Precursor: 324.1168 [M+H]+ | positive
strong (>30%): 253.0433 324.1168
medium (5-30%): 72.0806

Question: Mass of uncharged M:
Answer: 323.1092
Question: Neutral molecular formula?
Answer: C18H17N3OS
Question: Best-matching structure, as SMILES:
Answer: Nc1c(C(=O)N2CCCC2)sc2nc(-c3ccccc3)ccc12
Question: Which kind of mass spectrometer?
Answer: Orbitrap ID-X
Question: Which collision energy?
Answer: 20% (normalized)
